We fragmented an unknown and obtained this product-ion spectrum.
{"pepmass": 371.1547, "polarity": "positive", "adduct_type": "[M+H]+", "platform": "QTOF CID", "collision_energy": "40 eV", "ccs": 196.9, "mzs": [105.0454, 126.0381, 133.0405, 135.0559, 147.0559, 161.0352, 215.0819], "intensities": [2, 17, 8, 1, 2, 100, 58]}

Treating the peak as [M+H]+ leaves a neutral of 371.1547 - 1.0073 = 370.1474 Da.
Mass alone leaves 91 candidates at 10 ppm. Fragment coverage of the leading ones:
C12H22N10S2 +1.1 ppm, 100%
C19H22N4O2S +2.9 ppm, 100%
C11H18N10O5 +3.4 ppm, 100%
Coverage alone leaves C19H22N4O2S and C12H22N10S2 tied. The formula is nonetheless C19H22N4O2S (+2.9 ppm, RDBE 11).
Annotated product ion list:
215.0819 C12H11N2O2+, loss of C7H12N2S
161.0352 C8H5N2O2+, loss of C11H18N2S
133.0405 C7H5N2O+, loss of C12H18N2OS
126.0381 C6H8NS+, loss of C13H15N3O2
Our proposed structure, Cc1csc(CCN(C)C(=O)c2ccc3c(c2)[nH]c(=O)n3CC2CC2)n1, matches the formula C19H22N4O2S.
